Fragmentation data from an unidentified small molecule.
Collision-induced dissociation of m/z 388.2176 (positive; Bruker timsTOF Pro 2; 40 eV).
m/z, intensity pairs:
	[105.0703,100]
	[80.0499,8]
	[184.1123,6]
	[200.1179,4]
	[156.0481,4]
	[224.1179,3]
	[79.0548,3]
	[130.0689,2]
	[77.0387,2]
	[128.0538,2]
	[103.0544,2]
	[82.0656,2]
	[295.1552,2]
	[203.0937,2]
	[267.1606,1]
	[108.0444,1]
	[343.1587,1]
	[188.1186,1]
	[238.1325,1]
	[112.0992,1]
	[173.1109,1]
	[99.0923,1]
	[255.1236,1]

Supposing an [M+H]+ ion, M works out to 388.2176 - 1.0073 = 387.2103 Da.
Note: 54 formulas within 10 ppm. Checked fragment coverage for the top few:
C15H24F3N9 -0.9 ppm, 97%
C20H29N5OS +2.7 ppm, 100%
C22H30ClN3O +6.7 ppm, 95%
C21H30N3O2P +7.1 ppm, 95%
C17H25N9O2 -7.2 ppm, 95%
Evidence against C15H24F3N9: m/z 130.0689 is matched only by C6H12NS+ from C20H29N5OS.
C20H29N5OS explains the most fragment signal, so it is taken as the formula (+2.7 ppm, 9 rings plus double bonds).
Fragment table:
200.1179 C12H14N3+, loss of C8H16N2OS
156.0481 C7H10NOS+, loss of C13H20N4
105.0703 C8H9+, loss of C12H21N5OS
80.0499 C5H6N+, loss of C15H24N4OS
Possible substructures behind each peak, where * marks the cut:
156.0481 *C(=O)CN1CC(*)C(SC)C1
105.0703 *Cc1cccc(C)c1
Record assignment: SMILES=CSC1CN(CC(=O)N=c2cc[nH]n2Cc2cccc(C)c2)CC1N(C)C; formula=C20H29N5OS
